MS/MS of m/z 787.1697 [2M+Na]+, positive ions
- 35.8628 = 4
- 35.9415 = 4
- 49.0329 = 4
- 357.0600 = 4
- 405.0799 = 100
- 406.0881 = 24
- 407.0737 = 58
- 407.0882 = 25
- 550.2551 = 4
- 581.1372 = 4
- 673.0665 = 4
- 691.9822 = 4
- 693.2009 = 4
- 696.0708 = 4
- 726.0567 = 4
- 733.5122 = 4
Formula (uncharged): C18H17ClF2N2O3
Output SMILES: O=C(c1cccc(OCC(F)F)n1)N1CCC(Oc2ccccc2Cl)C1
What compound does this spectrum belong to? 2-[3-(2-chlorophenoxy)pyrrolidine-1-carbonyl]-6-(2,2-difluoroethoxy)pyridine
Instrument: Bruker timsTOF Pro 2
Which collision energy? 40 eV
Collision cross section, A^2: 251.6
